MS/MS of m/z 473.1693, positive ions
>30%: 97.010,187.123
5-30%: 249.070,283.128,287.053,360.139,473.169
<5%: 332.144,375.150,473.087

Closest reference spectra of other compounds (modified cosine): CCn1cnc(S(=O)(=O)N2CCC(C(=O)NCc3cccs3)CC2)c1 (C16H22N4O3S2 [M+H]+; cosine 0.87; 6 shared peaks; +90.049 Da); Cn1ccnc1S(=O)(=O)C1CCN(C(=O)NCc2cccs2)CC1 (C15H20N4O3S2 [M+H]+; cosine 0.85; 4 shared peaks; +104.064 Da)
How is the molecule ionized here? [M+H]+
Formula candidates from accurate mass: C21H25FN8S2 (-1.6 ppm), C14H30FN8O3PS2 (+3.5 ppm), C23H28N4O3S2 (+3.7 ppm); 157 CHNOPSFCl formulas within 5 ppm
Which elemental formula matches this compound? C23H28N4O3S2
Q: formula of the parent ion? C23H29N4O3S2+
SMILES: Cc1ccc(-n2nc(C)c(S(=O)(=O)N3CCC(C(=O)NCc4cccs4)CC3)c2C)cc1
Instrument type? Orbitrap ID-X
Energy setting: NCE 20%
